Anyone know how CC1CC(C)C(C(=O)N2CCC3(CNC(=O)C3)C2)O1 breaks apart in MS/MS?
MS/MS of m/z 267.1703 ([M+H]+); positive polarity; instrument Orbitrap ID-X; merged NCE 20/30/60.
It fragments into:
mz = np.array([267.1704,99.0802,43.0177,141.1020,113.0706,81.0696,249.1599,96.0804,124.0754,167.0815,79.0539,82.0648,197.0922,112.0753,109.0645,55.0176,68.0491])
y = np.array([100,88,55,34,18,13,10,7,7,6,5,5,3,2,2,2,2])
assignment = ["C14H23N2O3+","C6H11O+","C2H3O+","C7H13N2O+","C5H9N2O+","C6H9+","C14H21N2O2+","C6H10N+","C7H10NO+","C8H11N2O2+","C6H7+","C5H8N+","C9H13N2O3+","C6H10NO+","C7H9O+","C3H3O+","C4H6N+"]
